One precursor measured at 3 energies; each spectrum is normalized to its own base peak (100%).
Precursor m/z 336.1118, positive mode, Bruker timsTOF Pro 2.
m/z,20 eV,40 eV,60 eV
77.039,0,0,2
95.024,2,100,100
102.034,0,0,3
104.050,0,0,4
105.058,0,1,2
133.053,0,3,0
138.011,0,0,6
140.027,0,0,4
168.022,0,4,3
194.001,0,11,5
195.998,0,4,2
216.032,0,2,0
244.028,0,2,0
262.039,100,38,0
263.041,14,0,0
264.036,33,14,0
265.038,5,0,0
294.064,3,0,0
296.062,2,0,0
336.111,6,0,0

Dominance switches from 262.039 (C12H9ClN3O2+) to 95.024 (C4H3N2O+) across the collision energy range.
Q: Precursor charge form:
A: [M+H]+
Q: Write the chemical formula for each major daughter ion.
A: 262.039 C12H9ClN3O2+, 194.001 C9H5ClNO2+, 95.024 C4H3N2O+
Q: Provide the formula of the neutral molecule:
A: C16H18ClN3O3
Q: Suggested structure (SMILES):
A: COC(=O)c1cc(Cl)cc(C)c1NC(=O)c1ccnn1C(C)C
